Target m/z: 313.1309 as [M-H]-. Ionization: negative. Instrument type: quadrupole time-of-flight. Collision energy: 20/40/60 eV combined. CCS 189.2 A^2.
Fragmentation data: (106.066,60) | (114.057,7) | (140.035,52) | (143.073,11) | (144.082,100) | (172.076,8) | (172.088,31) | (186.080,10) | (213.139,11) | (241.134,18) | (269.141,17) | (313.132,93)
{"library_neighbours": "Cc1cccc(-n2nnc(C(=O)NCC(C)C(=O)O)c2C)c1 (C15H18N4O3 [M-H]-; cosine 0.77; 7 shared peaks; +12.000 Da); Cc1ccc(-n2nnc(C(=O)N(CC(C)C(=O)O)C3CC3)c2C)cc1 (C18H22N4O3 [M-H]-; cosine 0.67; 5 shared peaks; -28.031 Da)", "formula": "C16H18N4O3", "fragments": "269.141 C15H17N4O-, 172.088 C10H10N3-, 140.035 C6H6NO3-, 114.057 C5H8NO2-", "smiles": "Cc1ccc(-n2nnc(C(=O)NC(C(=O)O)C3CC3)c2C)cc1"}
